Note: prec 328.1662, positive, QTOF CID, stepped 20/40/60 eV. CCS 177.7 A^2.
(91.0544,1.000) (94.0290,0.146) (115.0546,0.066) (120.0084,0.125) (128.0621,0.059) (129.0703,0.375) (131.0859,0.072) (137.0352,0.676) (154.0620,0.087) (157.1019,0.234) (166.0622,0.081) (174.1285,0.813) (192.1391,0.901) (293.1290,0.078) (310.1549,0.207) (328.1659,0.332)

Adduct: [M+H]+
Candidate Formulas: C18H21N3O3 (+1.9 ppm), C16H26NO4P (-3.1 ppm), C15H22F5NO (-9.9 ppm); 36 CHNOPSFCl formulas within 10 ppm
Formula: C18H21N3O3
Fragments: 310.1549 C18H20N3O2+; 192.1391 C12H18NO+; 174.1285 C12H16N+; 157.1019 C12H13+; 137.0352 C6H5N2O2+; 129.0703 C10H9+; 94.0290 C5H4NO+; 91.0544 C7H7+
Neutral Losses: H2O (water) to 310.1549
Diagnostic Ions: 91.0544 = benzyl/tropylium
Name: 5-[2-benzyl-2-(hydroxymethyl)pyrrolidine-1-carbonyl]-1H-pyrrole-3-carboxamide
Smiles: NC(=O)c1c[nH]c(C(=O)N2CCCC2(CO)Cc2ccccc2)c1
